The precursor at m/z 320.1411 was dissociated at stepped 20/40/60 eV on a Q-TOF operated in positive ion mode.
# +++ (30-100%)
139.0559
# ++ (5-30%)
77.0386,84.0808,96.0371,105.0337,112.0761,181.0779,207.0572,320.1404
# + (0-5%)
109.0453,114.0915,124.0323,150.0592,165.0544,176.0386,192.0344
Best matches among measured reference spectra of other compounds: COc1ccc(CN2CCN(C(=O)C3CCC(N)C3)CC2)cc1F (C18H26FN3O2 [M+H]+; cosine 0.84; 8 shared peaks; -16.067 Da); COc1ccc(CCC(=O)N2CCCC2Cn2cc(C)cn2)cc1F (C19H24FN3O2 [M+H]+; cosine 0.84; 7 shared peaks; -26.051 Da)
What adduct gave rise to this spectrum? [M+H]+
Formula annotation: C16H18FN3O3
Which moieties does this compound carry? lactam, methoxy, benzene ring, aryl fluoride
Deduced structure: COc1ccc(Cc2noc(C3(C)CCCNC3=O)n2)cc1F
